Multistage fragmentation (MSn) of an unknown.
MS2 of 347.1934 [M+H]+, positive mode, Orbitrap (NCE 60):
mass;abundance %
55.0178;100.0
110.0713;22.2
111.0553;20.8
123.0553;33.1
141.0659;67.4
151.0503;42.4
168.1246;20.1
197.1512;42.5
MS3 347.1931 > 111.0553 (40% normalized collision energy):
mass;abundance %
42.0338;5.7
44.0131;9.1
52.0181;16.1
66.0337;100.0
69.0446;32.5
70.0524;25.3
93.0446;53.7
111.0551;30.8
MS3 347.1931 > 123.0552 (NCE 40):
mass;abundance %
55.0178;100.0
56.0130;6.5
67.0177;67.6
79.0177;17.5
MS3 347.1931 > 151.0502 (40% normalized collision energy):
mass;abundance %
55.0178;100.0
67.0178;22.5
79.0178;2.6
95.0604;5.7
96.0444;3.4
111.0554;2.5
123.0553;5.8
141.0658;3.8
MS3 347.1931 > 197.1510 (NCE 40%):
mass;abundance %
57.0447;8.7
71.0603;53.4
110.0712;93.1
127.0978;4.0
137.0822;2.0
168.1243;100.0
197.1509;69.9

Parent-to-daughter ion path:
C15H23N8O2+ -(C10H16N6O)-> C5H7N2O+
C15H23N8O2+ -(C9H16N6O)-> C6H7N2O+
C15H23N8O2+ -(C8H16N6)-> C7H7N2O2+
C15H23N8O2+ -(C7H6N2O2)-> C8H17N6+
Question: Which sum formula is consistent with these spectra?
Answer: C15H22N8O2
Question: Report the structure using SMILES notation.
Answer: Cc1cc(=O)n(CC(=O)NCc2nc(N(C)C)nc(N(C)C)n2)cn1
